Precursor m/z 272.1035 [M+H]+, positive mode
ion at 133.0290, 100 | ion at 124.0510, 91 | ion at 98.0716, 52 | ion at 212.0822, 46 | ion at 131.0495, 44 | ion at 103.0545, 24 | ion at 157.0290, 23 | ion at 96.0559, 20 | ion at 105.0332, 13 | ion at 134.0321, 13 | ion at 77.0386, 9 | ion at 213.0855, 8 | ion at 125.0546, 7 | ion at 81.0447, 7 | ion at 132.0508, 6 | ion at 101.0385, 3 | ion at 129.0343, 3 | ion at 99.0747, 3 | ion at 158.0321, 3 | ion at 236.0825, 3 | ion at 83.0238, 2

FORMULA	C14H13N3O3
SMILES	Cn1ccc(NC(=O)CC2OC(=O)c3ccccc32)n1
NAME	N-(1-methyl-1H-pyrazol-3-yl)-2-(3-oxo-1,3-dihydro-2-benzofuran-1-yl)acetamide
INSTRUMENT	Bruker timsTOF Pro 2
COLLISION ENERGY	40 eV
CCS	161.0
